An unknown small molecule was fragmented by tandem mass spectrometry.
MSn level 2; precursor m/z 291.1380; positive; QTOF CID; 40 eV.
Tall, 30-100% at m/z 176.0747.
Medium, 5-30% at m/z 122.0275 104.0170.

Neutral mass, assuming [M+H]+: 291.1380 - 1.0073 = 290.1307 Da.
Elemental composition C12H22N2O4S (+2.4 ppm, RDBE 3), picked from 27 formulas within 10 ppm.
Breaking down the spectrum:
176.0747 C7H14NO2S+, loss of C5H9NO2
122.0275 C3H8NO2S+, loss of C9H15NO2
104.0170 C3H6NOS+, loss of C9H17NO3
Cleaved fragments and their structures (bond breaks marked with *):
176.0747 *CN1CCS(=O)(=O)CCC1C
Our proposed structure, CC1CCS(=O)(=O)CCN1CC(=O)N1CCOCC1, matches the formula C12H22N2O4S.
